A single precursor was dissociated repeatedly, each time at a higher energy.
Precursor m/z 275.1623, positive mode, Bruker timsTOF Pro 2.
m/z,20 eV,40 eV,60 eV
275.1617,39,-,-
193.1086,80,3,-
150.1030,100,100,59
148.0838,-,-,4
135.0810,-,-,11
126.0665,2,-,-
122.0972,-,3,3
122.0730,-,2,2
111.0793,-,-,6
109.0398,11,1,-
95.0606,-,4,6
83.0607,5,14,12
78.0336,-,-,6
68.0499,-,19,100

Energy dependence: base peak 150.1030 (C8H12N3+) at low CE -> 68.0499 (C4H6N+) at high CE.
Which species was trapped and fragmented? [M+H]+
Fragment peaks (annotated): 150.1030 C8H12N3+; 109.0398 C5H5N2O+; 83.0607 C4H7N2+; 68.0499 C4H6N+
Formula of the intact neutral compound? C13H18N6O
Resolved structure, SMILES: N(c1nc(C2CC2)no1)C1CCCn2nc(CC)nc21
